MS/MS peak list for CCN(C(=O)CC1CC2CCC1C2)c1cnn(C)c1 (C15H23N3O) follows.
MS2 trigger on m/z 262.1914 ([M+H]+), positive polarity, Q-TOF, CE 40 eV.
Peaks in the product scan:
126.1031 62 C6H12N3+
124.0507 46 C5H6N3O+
109.1014 74 C8H13+
109.0763 49 C6H9N2+
95.0859 100 C7H11+
95.0607 47 C5H7N2+
68.0498 29 C4H6N+
67.0546 72 C5H7+
Ion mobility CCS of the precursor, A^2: 164.2
